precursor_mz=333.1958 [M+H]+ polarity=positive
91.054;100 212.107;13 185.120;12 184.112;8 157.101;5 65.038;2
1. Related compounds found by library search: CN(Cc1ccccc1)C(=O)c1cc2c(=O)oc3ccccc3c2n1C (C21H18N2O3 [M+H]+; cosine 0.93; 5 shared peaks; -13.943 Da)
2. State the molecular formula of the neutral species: C22H24N2O
3. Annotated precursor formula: C22H25N2O+
4. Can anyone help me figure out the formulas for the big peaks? 212.107 C14H14NO+, 185.120 C13H15N+, 184.112 C13H14N+, 91.054 C7H7+
5. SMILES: Cc1ccc(-c2cc(C(=O)N(C)Cc3ccccc3)c(C)[nH]2)cc1C
6. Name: N-benzyl-5-(3,4-dimethylphenyl)-N,2-dimethyl-1H-pyrrole-3-carboxamide
7. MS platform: Orbitrap ID-X
8. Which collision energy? NCE 60%
